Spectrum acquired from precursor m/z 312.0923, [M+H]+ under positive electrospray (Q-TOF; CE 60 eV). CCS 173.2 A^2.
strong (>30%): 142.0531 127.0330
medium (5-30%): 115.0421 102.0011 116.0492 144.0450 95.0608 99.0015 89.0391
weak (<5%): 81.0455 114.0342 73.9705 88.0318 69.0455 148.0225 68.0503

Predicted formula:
C15H13N5OS
Proposed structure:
c1ccc2c(-c3nnc(SCCn4cccn4)o3)c[nH]c2c1
